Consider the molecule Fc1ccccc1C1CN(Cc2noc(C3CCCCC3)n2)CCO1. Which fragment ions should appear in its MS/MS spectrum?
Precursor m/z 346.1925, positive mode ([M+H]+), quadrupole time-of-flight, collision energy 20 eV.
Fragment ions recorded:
346.1937		21 = C19H25FN3O2+
236.1202		8 = C12H15FN3O+
194.0986		100 = C11H13FNO+
164.0876		2 = C10H11FN+
Ion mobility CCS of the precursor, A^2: 188.7
